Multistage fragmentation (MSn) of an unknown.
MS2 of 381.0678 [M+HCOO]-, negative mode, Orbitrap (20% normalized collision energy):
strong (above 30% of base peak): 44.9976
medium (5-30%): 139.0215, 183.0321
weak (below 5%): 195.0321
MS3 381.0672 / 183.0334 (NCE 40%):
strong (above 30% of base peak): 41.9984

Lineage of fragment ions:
C17H18ClN2O4S-, minus C9H10O3S gives C8H8ClN2O-
Molecular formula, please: C16H17ClN2O2S
Predicted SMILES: CC(=O)c1ccc(CCNC(=O)NCc2ccc(Cl)cc2)s1
